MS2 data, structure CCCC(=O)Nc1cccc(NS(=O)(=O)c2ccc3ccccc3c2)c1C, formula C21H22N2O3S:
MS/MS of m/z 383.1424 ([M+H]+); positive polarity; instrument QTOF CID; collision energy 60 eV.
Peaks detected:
Strong (> 30 %) at m/z 121.0766 [C7H9N2+],94.0662,122.0841 [C7H10N2+].
Medium (5–30 %) at m/z 77.0394 [C6H5+],127.0548 [C10H7+],105.0580 [C7H7N+].
Weak (≤ 5 %) at m/z 104.0503 [C7H6N+],93.0586,106.0667 [C7H8N+].
